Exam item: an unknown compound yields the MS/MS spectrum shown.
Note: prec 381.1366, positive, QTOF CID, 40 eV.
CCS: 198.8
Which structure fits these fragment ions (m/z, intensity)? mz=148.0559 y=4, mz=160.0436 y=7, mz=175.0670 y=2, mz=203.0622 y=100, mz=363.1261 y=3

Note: [M+H]+ assumed; M = 381.1366 - 1.0073 = 380.1293 Da.
For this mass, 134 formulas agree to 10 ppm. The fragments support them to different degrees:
C13H17FN10OS +0.4 ppm, 100%
C17H18F2N4O4 -0.8 ppm, 100%
C12H24N6O4S2 -1.9 ppm, 100%
C20H17FN4O3 +2.2 ppm, 100%
C12H16N10O5 -3.1 ppm, 100%
Coverage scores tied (C20H17FN4O3, C12H16N10O5); formula set to C20H17FN4O3 (+2.2 ppm, RDBE 14).
Fragment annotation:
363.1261 C20H16FN4O2+, loss of water (H2O)
203.0622 C11H8FN2O+, loss of C9H10N2O2
160.0436 C9H5FN2+, loss of C11H13N2O3
Fragmentation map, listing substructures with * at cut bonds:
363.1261 *c1ccc(NC(=O)c2ccn(-c3ccc(F)cc3C)n2)cc1NC(=O)C(*)C
203.0622 *C(=O)c1ccn(-c2ccc(F)cc2C)n1
160.0436 *c1ccn(-c2ccc(F)cc2*)n1
Answer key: 1-(4-fluoro-2-methylphenyl)-N-(2-methyl-3-oxo-3,4-dihydro-2H-1,4-benzoxazin-6-yl)-1H-pyrazole-3-carboxamide (C20H17FN4O3); SMILES Cc1cc(F)ccc1-n1ccc(C(=O)Nc2ccc3c(c2)NC(=O)C(C)O3)n1
